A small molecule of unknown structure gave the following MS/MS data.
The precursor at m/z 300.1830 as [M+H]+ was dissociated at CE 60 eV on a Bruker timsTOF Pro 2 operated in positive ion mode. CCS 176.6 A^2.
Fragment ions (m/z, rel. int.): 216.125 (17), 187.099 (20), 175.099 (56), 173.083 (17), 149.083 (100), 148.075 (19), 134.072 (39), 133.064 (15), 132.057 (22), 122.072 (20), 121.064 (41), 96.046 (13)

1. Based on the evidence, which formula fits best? C16H21N5O
2. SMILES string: C(=C)CCC(=O)N1CCC(Nc2ccc3nc(C)cn3n2)C1
